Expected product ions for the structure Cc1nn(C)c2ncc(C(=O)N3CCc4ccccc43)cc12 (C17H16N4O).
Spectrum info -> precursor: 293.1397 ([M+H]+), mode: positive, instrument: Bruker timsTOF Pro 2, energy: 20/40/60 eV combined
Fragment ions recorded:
293.141 999 C17H17N4O+
176.083 480 C9H10N3O+
174.067 490 C9H8N3O+
148.088 107 C8H10N3+
146.072 199 C8H8N3+
133.064 24
121.076 29
119.062 51
118.066 30 C8H8N+
107.061 26
105.045 32
78.034 30
